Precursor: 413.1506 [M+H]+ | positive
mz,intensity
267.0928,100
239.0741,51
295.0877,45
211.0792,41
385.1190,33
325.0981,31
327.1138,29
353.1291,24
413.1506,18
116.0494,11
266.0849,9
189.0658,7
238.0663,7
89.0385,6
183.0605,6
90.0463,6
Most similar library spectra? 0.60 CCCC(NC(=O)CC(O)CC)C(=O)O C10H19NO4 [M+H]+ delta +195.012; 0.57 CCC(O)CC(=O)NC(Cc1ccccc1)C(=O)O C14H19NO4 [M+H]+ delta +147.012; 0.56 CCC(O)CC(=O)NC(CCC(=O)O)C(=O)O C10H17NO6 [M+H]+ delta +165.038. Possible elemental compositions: C22H21FN2O5 (-0.3 ppm), C15H27ClFN4O4P (-2.2 ppm), C18H28F3O3PS (-3.8 ppm); 89 CHNOPSFCl formulas within 5 ppm. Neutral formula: C22H21FN2O5. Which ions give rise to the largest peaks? 385.1190 C20H18FN2O5+; 353.1291 C20H18FN2O3+; 327.1138 C18H16FN2O3+; 325.0981 C18H14FN2O3+; 295.0877 C17H12FN2O2+; 267.0928 C16H12FN2O+; 239.0741 C15H10FNO+; 211.0792 C14H10FN+. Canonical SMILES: CCOC(=O)COc1cc(-c2ccc(F)cc2)nc2ccc(NC(=O)COC)cc12. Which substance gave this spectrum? ETHYL 2-{[2-(4-FLUOROPHENYL)-6-(2-METHOXYACETAMIDO)QUINOLIN-4-YL]OXY}ACETATE. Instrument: Orbitrap ID-X, MSn scans merged into one pseudo-MS2. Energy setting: NCE 20/40/45/60 merged.
